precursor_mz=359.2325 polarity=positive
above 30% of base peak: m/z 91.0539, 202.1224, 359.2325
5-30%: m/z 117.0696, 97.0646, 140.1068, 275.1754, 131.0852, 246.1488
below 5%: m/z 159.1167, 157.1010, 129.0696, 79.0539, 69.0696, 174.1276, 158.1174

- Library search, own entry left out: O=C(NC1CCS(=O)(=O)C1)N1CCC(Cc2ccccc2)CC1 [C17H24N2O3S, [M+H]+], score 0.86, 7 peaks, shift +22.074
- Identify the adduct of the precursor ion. [M+H]+
- Which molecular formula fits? C21H30N2O3
- Going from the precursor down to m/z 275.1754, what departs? C5H8O
- Substructure-indicative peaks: 91.0539 = benzyl/tropylium
- Annotated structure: O=C(N1CCC(Cc2ccccc2)CC1)N1CCOC2(CCCOC2)C1
- Which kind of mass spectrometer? Orbitrap ID-X
- Collision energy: NCE 20/30/60 merged
